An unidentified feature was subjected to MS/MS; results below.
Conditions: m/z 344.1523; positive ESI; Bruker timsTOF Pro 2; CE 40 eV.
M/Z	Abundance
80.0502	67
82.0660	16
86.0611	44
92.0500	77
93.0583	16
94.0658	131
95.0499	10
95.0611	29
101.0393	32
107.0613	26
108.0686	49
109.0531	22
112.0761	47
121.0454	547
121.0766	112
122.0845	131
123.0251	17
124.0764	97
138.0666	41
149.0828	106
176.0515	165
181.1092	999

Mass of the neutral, [M+H]+ basis: 344.1523 - 1.0073 = 343.1450 Da
Taking C17H18FN5O2 from the 49 candidates at 10 ppm (+1.7 ppm error, RDBE 11).
Major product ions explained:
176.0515 C10H7FNO+, loss of C7H12N4O
138.0666 C6H8N3O+, loss of C11H11FN2O
112.0761 C6H10NO+, loss of C11H9FN4O
92.0500 C6H6N+, loss of C11H13FN4O2
86.0611 C4H8NO+, loss of C13H11FN4O
Q: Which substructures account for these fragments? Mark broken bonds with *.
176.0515 *Cc1ncc(-c2cccc(F)c2)o1
112.0761 *CN1CC(*)C(OC)C1
Note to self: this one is COC1CN(Cc2ncc(-c3cccc(F)c3)o2)CC1c1c[nH]nn1, C17H18FN5O2.
